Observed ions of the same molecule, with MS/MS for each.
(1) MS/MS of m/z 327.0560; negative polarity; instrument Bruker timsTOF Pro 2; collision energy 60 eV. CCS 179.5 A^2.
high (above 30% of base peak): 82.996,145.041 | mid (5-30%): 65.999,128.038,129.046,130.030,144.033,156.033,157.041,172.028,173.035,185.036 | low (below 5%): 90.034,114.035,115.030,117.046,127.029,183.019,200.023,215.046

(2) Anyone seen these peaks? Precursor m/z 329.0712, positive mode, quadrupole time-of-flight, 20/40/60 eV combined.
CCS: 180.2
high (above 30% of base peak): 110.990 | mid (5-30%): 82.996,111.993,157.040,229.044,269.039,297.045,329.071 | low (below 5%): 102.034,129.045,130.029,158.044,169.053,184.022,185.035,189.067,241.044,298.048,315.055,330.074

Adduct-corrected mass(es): 328.0633 from 327.0560 as [M-H]-; 328.0639 from 329.0712 as [M+H]+.
Formula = C15H12N4O3S
Fragments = from the [M-H]- precursor, 172.028 C9H4N2O2-; 157.041 C9H5N2O-; 156.033 C9H4N2O-; 129.046 C8H5N2-; 82.996 C4H3S-
Smiles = COC(=O)c1cn(-c2cccc(NC(=O)c3cccs3)c2)nn1
